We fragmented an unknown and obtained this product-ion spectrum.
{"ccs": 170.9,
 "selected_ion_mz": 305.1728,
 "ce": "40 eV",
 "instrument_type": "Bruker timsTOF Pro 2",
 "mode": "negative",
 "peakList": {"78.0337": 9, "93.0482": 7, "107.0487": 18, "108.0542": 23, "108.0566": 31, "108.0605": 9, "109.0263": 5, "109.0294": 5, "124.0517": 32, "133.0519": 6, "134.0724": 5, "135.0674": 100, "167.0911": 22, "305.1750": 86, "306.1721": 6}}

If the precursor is [M-H]-, then M = 305.1728 + 1.0073 = 306.1801 Da.
Exam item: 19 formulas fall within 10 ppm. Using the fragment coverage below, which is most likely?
C14H22N6O2 -1.1 ppm, 90%
C13H26N2O6 +3.2 ppm, 82%
C11H23FN6O3 -4.9 ppm, 56%
C12H21F3N6 +6.8 ppm, 76%
C14H27FN2O2S +7.7 ppm, 59%
Note: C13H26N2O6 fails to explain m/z 93.0482, but C14H22N6O2 accounts for it as C5H5N2-.
Looks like C14H22N6O2 is the answer: fragments fit, -1.1 ppm, RDBE 7.
Annotated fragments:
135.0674 C6H7N4-, loss of C8H14N2O2
124.0517 C5H6N3O-, loss of C9H15N3O
108.0566 C5H6N3-, loss of C9H15N3O2
93.0482 C5H5N2-, loss of C9H16N4O2
78.0337 C5H4N-, loss of C9H17N5O2
Pieces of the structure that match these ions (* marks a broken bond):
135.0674 *C1CN(*)CC1c1c[nH]nn1
124.0517 *C(OC)C(*)c1c[nH]nn1
Taken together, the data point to COCCn1cc(CN2CC(OC)C(c3c[nH]nn3)C2)cn1 (C14H22N6O2).
